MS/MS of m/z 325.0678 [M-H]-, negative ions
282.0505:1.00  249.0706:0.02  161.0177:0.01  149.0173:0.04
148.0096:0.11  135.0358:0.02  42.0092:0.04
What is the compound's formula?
C15H11FN6S
Which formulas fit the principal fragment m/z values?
149.0173 C7H5N2S-
Which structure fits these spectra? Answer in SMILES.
n1c(SCc2nnnn2-c2ccc(F)cc2)[nH]c2ccccc12
Proper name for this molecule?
1H-benzimidazol-2-yl [1-(4-fluorophenyl)-1H-tetraazol-5-yl]methyl sulfide
Which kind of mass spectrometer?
Orbitrap ID-X
CE:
NCE 30
